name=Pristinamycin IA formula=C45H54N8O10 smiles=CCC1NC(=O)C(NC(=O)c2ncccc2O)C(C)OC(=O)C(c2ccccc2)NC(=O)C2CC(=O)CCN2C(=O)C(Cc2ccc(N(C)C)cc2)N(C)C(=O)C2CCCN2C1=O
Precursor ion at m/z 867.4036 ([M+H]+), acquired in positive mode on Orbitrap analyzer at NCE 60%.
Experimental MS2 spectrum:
strong (>30%): 134.096 [C9H12N+] 177.066 205.061
medium (5-30%): 106.065 70.065 [C4H8N+] 118.065 [C8H8N+] 140.034 91.054 [C7H7+]
